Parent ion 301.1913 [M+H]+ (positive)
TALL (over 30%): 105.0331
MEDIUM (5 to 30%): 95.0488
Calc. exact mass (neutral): 300.1838
Empirical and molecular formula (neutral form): C18H24N2O2
Structural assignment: C1CC(C(=O)N2CCC(C)CC2)N(C(=O)c2ccccc2)C1
Instrument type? Orbitrap ID-X
Which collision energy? NCE 60
